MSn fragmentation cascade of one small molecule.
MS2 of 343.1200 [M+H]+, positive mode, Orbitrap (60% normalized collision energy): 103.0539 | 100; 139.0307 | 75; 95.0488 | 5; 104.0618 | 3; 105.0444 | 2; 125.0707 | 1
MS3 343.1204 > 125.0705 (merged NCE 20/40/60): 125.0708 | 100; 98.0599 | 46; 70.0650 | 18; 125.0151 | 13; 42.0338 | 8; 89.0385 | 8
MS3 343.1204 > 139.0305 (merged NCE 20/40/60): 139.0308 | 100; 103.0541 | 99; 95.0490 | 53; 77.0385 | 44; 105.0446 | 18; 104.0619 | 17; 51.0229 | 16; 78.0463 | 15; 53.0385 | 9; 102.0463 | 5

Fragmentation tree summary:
C19H20ClN2O2+ -(C13H11ClO)-> C6H9N2O+
C19H20ClN2O2+ -(C11H12N2O2)-> C8H8Cl+
formula: C19H19ClN2O2
smiles: c1cc(Cl)ccc1CCNC1CC(=O)N(c2ccc(C)cc2)C1=O
name: 3-{[2-(4-chlorophenyl)ethyl]amino}-1-(4-methylphenyl)pyrrolidine-2,5-dione
